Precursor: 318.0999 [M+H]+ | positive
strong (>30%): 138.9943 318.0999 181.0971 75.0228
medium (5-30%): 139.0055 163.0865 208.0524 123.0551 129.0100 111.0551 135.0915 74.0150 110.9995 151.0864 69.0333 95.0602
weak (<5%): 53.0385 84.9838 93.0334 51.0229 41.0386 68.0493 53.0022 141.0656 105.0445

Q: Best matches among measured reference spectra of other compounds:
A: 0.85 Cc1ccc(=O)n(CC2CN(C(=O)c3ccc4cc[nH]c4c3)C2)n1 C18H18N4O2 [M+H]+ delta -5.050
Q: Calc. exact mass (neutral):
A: 317.0931
Q: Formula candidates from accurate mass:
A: C10H17F2NO8 (+1.3 ppm), C16H16ClN3O2 (-1.5 ppm), C10H16F4N3O2P (+3.1 ppm), C12H17FN3O4P (-4.6 ppm), C13H16FNO7 (+4.9 ppm); 25 CHNOPSFCl formulas within 5 ppm
Q: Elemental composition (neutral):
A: C16H16ClN3O2
Q: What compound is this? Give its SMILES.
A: Cc1ccc(=O)n(CC2CN(C(=O)c3ccccc3Cl)C2)n1
Q: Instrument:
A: Orbitrap ID-X, MSn scans merged into one pseudo-MS2
Q: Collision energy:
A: NCE 20/30/40/60 merged
